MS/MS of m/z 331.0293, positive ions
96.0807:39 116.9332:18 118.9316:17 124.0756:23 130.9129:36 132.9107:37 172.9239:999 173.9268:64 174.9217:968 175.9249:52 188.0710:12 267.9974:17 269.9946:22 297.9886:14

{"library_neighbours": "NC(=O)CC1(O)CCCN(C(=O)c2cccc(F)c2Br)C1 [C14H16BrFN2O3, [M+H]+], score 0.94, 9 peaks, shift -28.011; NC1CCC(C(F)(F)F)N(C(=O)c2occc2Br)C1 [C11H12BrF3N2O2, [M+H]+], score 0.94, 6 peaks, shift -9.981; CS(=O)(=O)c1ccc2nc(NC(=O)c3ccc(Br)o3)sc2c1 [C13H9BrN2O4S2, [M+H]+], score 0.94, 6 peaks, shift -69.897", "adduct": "[M+H]+", "neutral_mass": "330.0215", "formula": "C12H15BrN2O4", "precursor_ion": "C12H16BrN2O4+", "smiles": "NC(=O)CC1(O)CCCN(C(=O)c2ccoc2Br)C1", "instrument": "Bruker timsTOF Pro 2", "collision_energy": "40 eV", "ccs": "158.1"}
